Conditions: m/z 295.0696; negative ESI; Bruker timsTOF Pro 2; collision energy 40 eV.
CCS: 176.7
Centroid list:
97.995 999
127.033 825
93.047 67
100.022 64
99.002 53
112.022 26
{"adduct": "[M-H]-", "neutral_mass": "296.0766", "precursor_ion": "C12H15N4OS2-", "fragments": "127.033 C5H7N2S-, 100.022 C4H6NS-, 99.002 C3H3N2S-, 97.995 C3H2N2S-", "formula": "C12H16N4OS2", "rdbe": "7", "groups": "urea; thiazole", "name": "1-[(4,5-dimethyl-1,3-thiazol-2-yl)methyl]-3-(5-ethyl-1,3-thiazol-2-yl)urea", "smiles": "s1c(CNC(=O)Nc2ncc(CC)s2)nc(C)c1C"}
